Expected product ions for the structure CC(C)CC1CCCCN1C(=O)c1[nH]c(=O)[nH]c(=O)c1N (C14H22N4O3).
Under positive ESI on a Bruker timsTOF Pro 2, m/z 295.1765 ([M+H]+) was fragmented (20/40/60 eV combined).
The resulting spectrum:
69.070/10
70.040/7
83.024/8
83.085/7
109.004/8
126.030/65
128.046/3
142.160/56
154.025/71
166.025/4
171.052/13
183.052/25
250.157/2
277.166/2
278.149/14
295.177/100
